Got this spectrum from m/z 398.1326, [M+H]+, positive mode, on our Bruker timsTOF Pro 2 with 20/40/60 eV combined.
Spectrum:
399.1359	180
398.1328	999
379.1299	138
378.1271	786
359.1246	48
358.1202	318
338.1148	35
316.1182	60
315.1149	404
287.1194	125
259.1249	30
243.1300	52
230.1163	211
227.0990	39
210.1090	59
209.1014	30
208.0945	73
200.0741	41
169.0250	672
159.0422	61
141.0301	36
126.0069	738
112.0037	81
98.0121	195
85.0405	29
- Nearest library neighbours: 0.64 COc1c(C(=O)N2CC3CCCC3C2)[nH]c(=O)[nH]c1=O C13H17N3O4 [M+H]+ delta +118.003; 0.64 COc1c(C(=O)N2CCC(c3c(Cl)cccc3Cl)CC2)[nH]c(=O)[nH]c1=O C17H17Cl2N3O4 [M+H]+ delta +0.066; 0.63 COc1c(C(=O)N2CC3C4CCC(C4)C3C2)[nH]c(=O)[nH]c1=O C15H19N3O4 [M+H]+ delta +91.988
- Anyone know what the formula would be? C18H18F3N3O4
- Identify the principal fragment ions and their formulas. 378.1271 C18H18F2N3O4+; 358.1202 C18H17FN3O4+; 230.1163 C12H15F3N+; 169.0250 C6H5N2O4+; 159.0422 C8H6F3+
- Substructures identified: amide; methoxy; benzene ring; piperidine; pyrimidine; trifluoromethyl
- Which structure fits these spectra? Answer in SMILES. COc1c(C(=O)N2CCCC(c3cccc(C(F)(F)F)c3)C2)[nH]c(=O)[nH]c1=O
